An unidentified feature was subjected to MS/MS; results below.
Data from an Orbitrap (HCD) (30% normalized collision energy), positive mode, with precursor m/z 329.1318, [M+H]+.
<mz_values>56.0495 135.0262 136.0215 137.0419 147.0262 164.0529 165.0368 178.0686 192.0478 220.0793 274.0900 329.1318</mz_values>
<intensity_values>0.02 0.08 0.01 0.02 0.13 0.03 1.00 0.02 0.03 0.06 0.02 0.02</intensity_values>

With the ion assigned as [M+H]+, the free molecule has mass 329.1318 - 1.0073 = 328.1245.
Elemental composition C18H20N2O2S (-0.1 ppm, RDBE 10), picked from 27 formulas within 5 ppm.
Peak-by-peak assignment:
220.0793 C12H14NOS+, loss of C6H7NO
192.0478 C10H10NOS+, loss of C8H11NO
165.0368 C9H9OS+, loss of C9H12N2O
147.0262 C9H7S+, loss of C9H14N2O2
135.0262 C8H7S+, loss of C10H14N2O2
Annotation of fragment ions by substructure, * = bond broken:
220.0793 *C1CN(C(=O)c2ccccc2SCC)C1
165.0368 *C(=O)c1ccccc1SCC
135.0262 *c1ccccc1SCC
Result: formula C18H20N2O2S, SMILES CCSc1ccccc1C(=O)N1CC(Oc2ccnc(C)c2)C1
